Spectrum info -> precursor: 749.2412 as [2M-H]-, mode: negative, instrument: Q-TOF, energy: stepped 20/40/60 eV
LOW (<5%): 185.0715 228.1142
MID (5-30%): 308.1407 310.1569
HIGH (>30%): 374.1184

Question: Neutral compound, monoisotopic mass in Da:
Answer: 375.1253
Question: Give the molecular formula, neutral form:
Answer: C18H21N3O4S
Question: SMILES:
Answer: c1ccc2cc(C(=O)N3CCN(C(=O)C4CCS(=O)(=O)C4)CC3)[nH]c2c1
